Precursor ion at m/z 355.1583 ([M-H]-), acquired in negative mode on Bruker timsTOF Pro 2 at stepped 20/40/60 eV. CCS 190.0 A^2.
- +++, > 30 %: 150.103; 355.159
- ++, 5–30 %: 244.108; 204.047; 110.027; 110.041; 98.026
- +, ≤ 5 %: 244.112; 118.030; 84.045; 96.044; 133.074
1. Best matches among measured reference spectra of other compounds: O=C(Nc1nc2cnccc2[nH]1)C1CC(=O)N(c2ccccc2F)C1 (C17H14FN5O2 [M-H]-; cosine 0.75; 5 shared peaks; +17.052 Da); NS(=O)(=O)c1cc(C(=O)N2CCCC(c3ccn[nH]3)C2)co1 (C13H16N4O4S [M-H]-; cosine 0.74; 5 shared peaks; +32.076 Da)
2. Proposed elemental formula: C19H21FN4O2
3. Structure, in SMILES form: O=C(C1CC(=O)N(c2ccccc2F)C1)N1CCC(c2ccn[nH]2)CC1
